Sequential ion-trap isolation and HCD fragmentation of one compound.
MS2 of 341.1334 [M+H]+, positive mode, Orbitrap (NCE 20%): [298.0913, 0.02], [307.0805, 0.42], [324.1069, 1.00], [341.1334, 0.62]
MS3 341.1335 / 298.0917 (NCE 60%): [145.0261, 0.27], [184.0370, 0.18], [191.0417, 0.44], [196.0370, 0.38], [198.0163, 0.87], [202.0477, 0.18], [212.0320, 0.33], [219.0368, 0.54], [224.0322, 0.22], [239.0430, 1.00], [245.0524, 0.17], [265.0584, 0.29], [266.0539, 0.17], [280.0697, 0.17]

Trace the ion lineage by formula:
C14H16F3N6O+, minus C2H5N gives C12H11F3N5O+
Q: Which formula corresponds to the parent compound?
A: C14H15F3N6O
Q: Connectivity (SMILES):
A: C(CN)Nc1ncc(C(N)=O)c(Nc2cccc(C(F)(F)F)c2)n1
Q: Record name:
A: Syk Inhibitor II
